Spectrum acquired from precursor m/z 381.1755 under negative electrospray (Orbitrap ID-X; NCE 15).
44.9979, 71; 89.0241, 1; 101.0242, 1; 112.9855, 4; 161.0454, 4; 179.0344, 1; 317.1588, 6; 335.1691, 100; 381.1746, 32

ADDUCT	[M+HCOO]-
FORMULA	C15H28O8
FRAGMENTS	335.1691 C15H27O8-, 317.1588 C15H25O7-, 161.0454 C6H9O5-, 44.9979 CHO2-
SMILES	C=CC(CO)C(CCO)CCOC1OC(CO)C(O)C(O)C1O
